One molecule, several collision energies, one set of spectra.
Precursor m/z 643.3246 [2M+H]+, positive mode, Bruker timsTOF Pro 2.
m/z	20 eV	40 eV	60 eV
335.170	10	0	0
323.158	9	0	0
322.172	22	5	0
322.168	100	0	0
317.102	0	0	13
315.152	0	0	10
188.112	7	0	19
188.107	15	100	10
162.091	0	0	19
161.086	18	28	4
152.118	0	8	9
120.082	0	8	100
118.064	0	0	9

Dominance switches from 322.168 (C18H20N5O+) to 120.082 (C8H10N+) across the collision energy range.
fragments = 322.168 C18H20N5O+; 188.107 C12H14NO+; 162.091 C10H12NO+; 161.086 C10H11NO+; 120.082 C8H10N+
formula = C18H19N5O
smiles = Cc1cc(C#N)nc(NC(C)c2ccc(NC(=O)C3CC3)cc2)n1
